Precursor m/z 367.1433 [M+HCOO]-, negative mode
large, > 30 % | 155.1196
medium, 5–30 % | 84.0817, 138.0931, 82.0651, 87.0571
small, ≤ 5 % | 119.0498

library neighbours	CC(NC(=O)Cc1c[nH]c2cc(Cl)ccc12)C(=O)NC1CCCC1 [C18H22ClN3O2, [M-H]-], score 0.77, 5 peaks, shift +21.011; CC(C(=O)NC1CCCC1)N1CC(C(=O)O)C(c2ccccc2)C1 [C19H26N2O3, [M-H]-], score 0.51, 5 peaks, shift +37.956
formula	C17H23ClN2O2
smiles	CC(NC(=O)CCc1ccccc1Cl)C(=O)NC1CCCC1
instrument	Bruker timsTOF Pro 2
collision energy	60 eV
ccs	188.4
